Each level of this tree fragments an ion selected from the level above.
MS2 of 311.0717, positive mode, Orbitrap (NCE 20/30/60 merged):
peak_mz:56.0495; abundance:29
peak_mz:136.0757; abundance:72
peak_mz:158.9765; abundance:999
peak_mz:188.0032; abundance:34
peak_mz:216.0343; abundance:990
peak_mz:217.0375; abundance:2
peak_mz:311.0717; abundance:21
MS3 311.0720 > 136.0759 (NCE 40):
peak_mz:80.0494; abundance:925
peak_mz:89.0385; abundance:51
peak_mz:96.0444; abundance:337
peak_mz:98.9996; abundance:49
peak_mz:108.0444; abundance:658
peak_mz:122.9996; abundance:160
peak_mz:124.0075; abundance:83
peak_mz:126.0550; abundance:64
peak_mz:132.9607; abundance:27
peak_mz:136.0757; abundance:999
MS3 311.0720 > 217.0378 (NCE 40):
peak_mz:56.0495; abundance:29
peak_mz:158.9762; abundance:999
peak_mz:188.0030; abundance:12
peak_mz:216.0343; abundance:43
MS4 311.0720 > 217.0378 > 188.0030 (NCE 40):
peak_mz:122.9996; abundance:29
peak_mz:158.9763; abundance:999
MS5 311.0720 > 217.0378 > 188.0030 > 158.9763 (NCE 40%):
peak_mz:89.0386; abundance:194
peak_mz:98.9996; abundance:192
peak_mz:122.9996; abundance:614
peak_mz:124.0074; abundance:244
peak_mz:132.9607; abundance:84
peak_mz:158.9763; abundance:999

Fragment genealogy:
C15H17Cl2N2O+ -(C7H7Cl2N)-> C8H10NO+
adduct: [M+H]+
formula: C15H16Cl2N2O
smiles: c1cc(Cl)c(Cl)c(CNCCCOc2ccccn2)c1
